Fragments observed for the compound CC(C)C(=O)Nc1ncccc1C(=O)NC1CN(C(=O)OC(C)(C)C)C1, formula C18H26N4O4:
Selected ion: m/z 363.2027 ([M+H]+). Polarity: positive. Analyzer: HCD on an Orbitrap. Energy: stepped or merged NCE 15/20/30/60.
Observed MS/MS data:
41.0384 | 5 "C3H5+" / 43.0541 | 6 "C3H7+" / 56.0493 | 3 "C3H6N+" / 57.0696 | 5 "C4H9+" / 74.0597 | 5 "C3H8NO+" / 93.0445 | 2 "C5H5N2+" / 119.0726 | 5 / 120.0554 | 16 "C6H6N3+" / 121.0394 | 28 "C6H5N2O+" / 191.0814 | 21 "C10H11N2O2+" / 193.1083 | 7 "C9H13N4O+" / 219.0877 | 23 "C10H11N4O2+" / 237.0981 | 18 "C10H13N4O3+" / 263.1498 | 11 "C13H19N4O2+" / 307.1399 | 100 "C14H19N4O4+"
